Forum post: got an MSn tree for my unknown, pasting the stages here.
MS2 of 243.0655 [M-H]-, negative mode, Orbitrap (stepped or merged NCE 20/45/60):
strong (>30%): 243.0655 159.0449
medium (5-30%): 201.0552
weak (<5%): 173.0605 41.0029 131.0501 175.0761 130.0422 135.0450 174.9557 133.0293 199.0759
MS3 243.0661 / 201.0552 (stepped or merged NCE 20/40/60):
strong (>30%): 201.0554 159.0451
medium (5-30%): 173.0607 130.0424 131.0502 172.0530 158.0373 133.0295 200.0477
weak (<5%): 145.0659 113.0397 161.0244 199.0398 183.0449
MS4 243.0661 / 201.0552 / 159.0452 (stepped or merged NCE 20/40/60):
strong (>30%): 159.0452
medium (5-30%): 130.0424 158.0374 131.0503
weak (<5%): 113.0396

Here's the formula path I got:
C14H11O4-, minus C2H2O gives C12H9O3-, minus C2H2O gives C10H7O2-
formula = C14H12O4
class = Stilbenes
smiles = Oc1cc(O)cc(C=Cc2ccc(O)c(O)c2)c1
name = piceatannol
